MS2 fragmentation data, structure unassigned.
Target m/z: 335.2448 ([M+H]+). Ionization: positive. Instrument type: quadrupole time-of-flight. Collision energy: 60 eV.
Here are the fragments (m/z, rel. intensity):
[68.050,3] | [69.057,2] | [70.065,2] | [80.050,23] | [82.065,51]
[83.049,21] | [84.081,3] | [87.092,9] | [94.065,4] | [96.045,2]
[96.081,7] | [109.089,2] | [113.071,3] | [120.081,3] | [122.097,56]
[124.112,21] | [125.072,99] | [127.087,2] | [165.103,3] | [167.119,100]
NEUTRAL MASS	334.2369
FRAGMENTS	167.119 C9H15N2O+; 125.072 C6H9N2O+; 122.097 C8H12N+
FORMULA	C18H30N4O2
RDBE	6
SMILES	CC1CC1C(=O)N1CCN(C(=O)NCC2CCN(C3CC3)C2)CC1
